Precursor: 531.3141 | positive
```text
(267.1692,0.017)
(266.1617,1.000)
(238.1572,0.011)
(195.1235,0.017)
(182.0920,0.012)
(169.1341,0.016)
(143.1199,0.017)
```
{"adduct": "[2M+H]+", "neutral_mass": "265.1539", "formula": "C12H19N5O2", "fragments": "266.1617 C12H20N5O2+", "smiles": "C(C)(C)CN1CCN(C(=O)c2c[nH]nn2)C(C)C1=O", "instrument": "Bruker timsTOF Pro 2", "collision_energy": "20 eV", "ccs": "227.2"}
